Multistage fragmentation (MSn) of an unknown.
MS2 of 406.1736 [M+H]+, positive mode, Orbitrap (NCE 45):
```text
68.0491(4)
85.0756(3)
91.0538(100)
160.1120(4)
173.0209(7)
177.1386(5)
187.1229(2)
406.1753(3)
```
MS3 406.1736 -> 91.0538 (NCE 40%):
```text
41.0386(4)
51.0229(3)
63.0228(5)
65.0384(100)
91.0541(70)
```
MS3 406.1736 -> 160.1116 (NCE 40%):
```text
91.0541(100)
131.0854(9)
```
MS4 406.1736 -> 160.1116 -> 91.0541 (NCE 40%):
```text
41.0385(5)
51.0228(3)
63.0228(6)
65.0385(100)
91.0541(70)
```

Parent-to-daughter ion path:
C21H23F3N3O2+ -(C14H16F3N3O2)-> C7H7+
C21H23F3N3O2+ -(C10H9F3N2O2)-> C11H14N+ -(C4H7N)-> C7H7+
FORMULA	C21H22F3N3O2
SMILES	c1ccc(CN2CCC(NC(=O)CNC(=O)c3cccc(C(F)(F)F)c3)C2)cc1
